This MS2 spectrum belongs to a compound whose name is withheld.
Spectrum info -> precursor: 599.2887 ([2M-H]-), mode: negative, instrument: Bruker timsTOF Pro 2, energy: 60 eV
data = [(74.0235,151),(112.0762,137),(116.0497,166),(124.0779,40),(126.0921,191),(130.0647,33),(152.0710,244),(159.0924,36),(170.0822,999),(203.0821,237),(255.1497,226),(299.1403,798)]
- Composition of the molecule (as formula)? C17H20N2O3
- Which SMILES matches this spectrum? O=C(NC(Cc1c[nH]c2ccccc12)C(=O)O)C1CCCC1
- Name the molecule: 2-(cyclopentylformamido)-3-(1H-indol-3-yl)propanoic acid
